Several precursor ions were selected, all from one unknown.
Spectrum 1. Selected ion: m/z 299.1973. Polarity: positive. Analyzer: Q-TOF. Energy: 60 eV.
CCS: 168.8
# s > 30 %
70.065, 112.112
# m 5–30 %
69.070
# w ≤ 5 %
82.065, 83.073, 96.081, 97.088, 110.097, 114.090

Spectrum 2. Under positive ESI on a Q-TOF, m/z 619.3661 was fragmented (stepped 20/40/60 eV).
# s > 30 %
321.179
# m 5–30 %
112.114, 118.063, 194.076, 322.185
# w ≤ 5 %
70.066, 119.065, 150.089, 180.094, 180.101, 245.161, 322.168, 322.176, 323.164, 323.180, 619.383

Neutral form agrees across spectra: 298.1900 from 299.1973 as [M+H]+; 298.1884 from 619.3661 as [2M+Na]+.
Best-fit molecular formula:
C15H26N2O4
Peak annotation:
from the [M+H]+ precursor, 112.112 C7H14N+; 97.088 C6H11N+; 70.065 C4H8N+; 69.070 C5H9+
Canonical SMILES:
N1(C(=O)CN2CCC(C)CC2)CCCC1(COC)C(=O)O
